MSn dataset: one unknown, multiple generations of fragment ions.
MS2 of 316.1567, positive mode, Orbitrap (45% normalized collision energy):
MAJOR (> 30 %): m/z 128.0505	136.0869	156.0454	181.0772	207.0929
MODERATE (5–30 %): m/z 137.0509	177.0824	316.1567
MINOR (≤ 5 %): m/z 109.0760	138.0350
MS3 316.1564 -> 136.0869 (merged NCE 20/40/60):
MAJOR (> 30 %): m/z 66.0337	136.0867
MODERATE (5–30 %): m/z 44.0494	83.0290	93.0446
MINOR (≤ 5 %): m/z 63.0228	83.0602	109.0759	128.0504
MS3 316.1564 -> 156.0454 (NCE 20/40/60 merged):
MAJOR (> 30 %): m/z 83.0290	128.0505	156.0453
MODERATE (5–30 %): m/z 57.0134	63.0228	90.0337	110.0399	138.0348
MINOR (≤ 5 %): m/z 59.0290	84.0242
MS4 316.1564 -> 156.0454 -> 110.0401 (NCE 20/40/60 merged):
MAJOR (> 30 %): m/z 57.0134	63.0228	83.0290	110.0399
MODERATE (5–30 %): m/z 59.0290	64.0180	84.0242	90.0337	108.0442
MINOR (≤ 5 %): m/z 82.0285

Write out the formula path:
C16H19FN5O+ -(C9H9FN2O)-> C7H10N3+
C16H19FN5O+ -(C6H13FN4)-> C10H6NO+
Adduct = [M+H]+
Formula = C16H18FN5O
Smiles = Cc1cnc(C(=O)N2CCN(c3ncncc3C)CC2)c(F)c1
